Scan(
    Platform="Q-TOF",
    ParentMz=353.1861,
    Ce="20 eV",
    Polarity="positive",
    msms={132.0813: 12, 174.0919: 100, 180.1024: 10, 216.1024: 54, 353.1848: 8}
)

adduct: [M+H]+
formula: C21H24N2O3
fragments: 216.1024 C13H14NO2+; 180.1024 C10H14NO2+; 174.0919 C11H12NO+; 132.0813 C9H10N+
rdbe: 11
smiles: C1CN(C(C)=O)C(CC(=O)N(C)Cc2cccc(O)c2)c2ccccc21
